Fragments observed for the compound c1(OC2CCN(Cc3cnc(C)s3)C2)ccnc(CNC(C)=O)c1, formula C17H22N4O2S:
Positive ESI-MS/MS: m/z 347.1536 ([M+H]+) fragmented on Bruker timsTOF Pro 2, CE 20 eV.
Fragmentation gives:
70.0655 39
112.0219 502
167.0822 247
181.0796 999
236.1412 44
278.0954 21
347.1544 614
Collision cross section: 174.4
